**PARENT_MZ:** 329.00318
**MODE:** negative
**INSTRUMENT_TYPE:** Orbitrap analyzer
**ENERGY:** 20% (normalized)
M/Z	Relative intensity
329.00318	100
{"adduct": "[M-H]-", "formula": "C14H11BrN4O", "smiles": "c1(C)cc2ncc(NC(=O)c3cccc(Br)c3)cn2n1"}
